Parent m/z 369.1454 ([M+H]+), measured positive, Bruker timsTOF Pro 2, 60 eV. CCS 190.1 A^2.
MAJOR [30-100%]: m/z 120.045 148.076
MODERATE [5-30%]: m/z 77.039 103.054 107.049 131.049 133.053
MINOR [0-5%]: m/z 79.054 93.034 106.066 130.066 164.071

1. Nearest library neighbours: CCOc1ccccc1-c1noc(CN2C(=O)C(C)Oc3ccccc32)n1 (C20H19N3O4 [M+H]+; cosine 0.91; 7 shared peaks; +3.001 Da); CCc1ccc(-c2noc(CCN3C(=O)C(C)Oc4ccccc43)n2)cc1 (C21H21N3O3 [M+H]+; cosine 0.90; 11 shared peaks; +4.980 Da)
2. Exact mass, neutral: 368.1372
3. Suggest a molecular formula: C20H20N2O5
4. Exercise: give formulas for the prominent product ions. 148.076 C9H10NO+; 131.049 C9H7O+; 120.045 C7H6NO+
5. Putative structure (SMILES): CC1Oc2ccccc2N(CCC(=O)NC(C(=O)O)c2ccccc2)C1=O
